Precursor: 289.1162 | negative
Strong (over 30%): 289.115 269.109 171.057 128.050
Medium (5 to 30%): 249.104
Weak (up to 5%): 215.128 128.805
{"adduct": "[M-H]-", "formula": "C16H16F2N2O", "fragments": "269.109 C16H14FN2O-, 249.104 C16H13N2O-, 171.057 C10H7N2O-, 128.050 C9H6N-", "neutral_losses": "FH (hydrogen fluoride) to 269.109", "groups": "amide, benzene ring, pyridine", "name": "N-[2-(3,3-difluorocyclobutyl)ethyl]quinoline-4-carboxamide", "smiles": "O=C(NCCC1CC(F)(F)C1)c1ccnc2ccccc12", "instrument": "Bruker timsTOF Pro 2", "collision_energy": "20 eV", "ccs": "179.5"}
